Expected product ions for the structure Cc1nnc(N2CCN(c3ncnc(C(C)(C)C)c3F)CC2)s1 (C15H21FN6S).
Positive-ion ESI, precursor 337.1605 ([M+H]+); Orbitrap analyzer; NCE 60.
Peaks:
42.0339:94[C2H4N+] 58.9950:156 74.0058:74 99.0011:135[C3H3N2S+] 100.0216:119 140.0620:92[C6H7FN3+] 142.0435:416[C5H8N3S+] 149.1074:111 166.0777:154[C8H9FN3+] 168.0591:999[C7H10N3S+] 181.1012:519 196.1245:590[C10H15FN3+]
